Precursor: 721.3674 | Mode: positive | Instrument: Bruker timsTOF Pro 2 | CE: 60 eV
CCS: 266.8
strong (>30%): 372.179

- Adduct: [2M+Na]+
- What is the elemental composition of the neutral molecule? C19H27NO5
- Annotate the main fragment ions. 372.179 C19H27NNaO5+
